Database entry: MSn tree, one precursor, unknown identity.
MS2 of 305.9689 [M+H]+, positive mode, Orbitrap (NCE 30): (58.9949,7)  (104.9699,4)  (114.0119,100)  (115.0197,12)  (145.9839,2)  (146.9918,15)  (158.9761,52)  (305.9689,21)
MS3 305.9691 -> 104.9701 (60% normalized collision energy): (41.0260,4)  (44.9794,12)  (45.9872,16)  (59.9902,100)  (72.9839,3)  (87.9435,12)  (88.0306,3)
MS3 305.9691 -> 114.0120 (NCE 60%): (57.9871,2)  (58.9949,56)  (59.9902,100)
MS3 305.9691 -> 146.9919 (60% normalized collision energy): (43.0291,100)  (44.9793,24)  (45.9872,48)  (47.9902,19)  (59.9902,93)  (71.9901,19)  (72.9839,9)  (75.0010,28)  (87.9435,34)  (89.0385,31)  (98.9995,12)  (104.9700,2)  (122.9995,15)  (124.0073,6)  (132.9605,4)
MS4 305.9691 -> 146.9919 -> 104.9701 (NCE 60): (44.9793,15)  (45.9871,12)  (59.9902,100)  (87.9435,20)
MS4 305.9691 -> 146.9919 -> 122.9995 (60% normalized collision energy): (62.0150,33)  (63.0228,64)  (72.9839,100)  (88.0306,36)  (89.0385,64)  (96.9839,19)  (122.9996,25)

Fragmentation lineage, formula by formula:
C10H10Cl2N3S2+ -(C7H6Cl2S)-> C3H4N3S+
C10H10Cl2N3S2+ -(C7H5Cl2)-> C3H5N3S2+ -(CH2N2)-> C2H3NS2+
- Neutral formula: C10H9Cl2N3S2
- Give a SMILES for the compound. n1nc(N)sc1CSCc1ccc(Cl)cc1Cl
